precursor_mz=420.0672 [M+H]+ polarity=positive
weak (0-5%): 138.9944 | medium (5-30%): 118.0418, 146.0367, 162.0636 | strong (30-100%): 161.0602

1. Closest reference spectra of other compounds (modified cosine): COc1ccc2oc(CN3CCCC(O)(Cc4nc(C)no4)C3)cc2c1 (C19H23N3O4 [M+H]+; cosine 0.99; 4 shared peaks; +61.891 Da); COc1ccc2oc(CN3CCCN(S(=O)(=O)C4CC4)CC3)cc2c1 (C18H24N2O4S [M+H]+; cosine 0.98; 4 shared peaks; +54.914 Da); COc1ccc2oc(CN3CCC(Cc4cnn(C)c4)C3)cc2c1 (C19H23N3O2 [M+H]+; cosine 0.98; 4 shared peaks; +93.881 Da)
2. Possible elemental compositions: C20H18ClNO5S (+1.2 ppm), C22H9N7OS (+2.4 ppm), C14H16ClF5N3O2P (+2.5 ppm), C12H22ClN3O7S2 (+2.8 ppm), C24H10ClN5O (+6.1 ppm); 256 CHNOPSFCl formulas within 10 ppm
3. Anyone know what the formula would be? C20H18ClNO5S
4. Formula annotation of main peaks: 161.0602 C10H9O2+
5. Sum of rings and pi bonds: 12
6. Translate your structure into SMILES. o1c(CNC(=O)C2(S(=O)(=O)c3ccc(Cl)cc3)CC2)cc2cccc(OC)c12
7. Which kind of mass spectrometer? Bruker timsTOF Pro 2
8. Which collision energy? 20/40/60 eV combined
9. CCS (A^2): 265.9
